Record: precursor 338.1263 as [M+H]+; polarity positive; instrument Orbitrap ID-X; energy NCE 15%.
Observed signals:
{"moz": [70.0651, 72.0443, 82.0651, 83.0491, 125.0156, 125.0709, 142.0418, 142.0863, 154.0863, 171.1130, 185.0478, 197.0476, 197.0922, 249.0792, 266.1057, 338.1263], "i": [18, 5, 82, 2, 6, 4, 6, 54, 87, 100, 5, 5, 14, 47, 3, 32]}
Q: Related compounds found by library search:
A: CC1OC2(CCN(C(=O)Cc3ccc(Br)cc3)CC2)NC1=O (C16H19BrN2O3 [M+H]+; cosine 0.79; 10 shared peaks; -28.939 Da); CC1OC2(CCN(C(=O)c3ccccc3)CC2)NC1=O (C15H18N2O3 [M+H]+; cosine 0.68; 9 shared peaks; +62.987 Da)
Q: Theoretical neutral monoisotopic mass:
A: 337.1193
Q: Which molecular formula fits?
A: C16H20ClN3O3
Q: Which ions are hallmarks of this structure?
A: 125.0156 = chlorobenzyl
Q: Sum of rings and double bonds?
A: 8
Q: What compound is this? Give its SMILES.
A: CC1OC2(CCN(C(=O)NCc3ccccc3Cl)CC2)NC1=O
